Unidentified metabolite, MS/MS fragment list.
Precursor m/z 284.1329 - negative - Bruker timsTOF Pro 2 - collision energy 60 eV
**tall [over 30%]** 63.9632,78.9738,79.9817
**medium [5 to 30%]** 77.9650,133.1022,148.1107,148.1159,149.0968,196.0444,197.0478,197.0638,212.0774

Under [M-H]-, neutral M equals 284.1329 + 1.0073 = 285.1402 Da.
10 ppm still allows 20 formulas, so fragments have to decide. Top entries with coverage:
C12H17F2N5O +0.2 ppm, 22%
C14H23NO3S +1.1 ppm, 98%
C11H24FNO4S -2.9 ppm, 85%
C8H24N5O2PS +4.7 ppm, 69%
C7H20FN7O2S +6.5 ppm, 92%
Selected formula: C14H23NO3S (error +1.1 ppm, RDBE 4).
Fragment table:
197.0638 C10H13O2S-, loss of C4H9NO
196.0444 C9H10NO2S-, loss of C5H12O
133.1022 C10H13-, loss of C4H9NO3S
79.9817 H2NO2S-, loss of C14H20O
78.9738 HNO2S-, loss of C14H21O
77.9650 NO2S-, loss of C14H22O
63.9632 O2S-, loss of C14H22NO
Cleavage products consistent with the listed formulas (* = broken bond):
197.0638 *S(=O)(=O)c1cc(C(C)C)ccc1C
133.1022 *c1cc(C(C)C)ccc1C
79.9817 *NS(*)(=O)=O
78.9738 *NS(*)(=O)=O
Correct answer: c1(C(C)C)ccc(C)c(S(=O)(=O)NC(CC)CO)c1 with formula C14H23NO3S
